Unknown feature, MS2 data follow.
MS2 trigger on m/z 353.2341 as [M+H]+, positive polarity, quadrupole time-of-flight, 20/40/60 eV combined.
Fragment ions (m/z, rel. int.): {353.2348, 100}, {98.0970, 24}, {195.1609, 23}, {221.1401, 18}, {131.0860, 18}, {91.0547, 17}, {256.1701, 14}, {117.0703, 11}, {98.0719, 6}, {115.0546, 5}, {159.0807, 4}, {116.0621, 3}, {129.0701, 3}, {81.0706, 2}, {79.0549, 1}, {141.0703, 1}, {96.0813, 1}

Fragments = 221.1401 C11H17N4O+, 195.1609 C10H19N4+, 131.0860 C10H11+, 98.0970 C6H12N+, 91.0547 C7H7+
Formula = C21H28N4O
Smiles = Cc1nc(C)n(CC2CCCN(C(=O)CC3CC3c3ccccc3)C2)n1
